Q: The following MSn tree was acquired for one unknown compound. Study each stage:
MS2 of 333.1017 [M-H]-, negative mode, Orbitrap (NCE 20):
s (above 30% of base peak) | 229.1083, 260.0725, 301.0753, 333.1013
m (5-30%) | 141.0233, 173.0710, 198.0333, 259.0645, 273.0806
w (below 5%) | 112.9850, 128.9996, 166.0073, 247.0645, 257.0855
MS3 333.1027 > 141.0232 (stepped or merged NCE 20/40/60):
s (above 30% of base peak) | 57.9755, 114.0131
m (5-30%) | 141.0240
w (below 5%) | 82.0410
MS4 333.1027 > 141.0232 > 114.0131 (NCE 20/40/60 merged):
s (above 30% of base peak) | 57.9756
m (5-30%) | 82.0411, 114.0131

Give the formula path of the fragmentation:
C15H17N4O3S- -(C11H12O3)-> C4H5N4S- -(CHN)-> C3H4N3S-
Q: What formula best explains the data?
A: C15H18N4O3S
Q: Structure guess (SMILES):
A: COC(=O)CSc1nnc(CNC(=O)c2cccc(C)c2)n1C
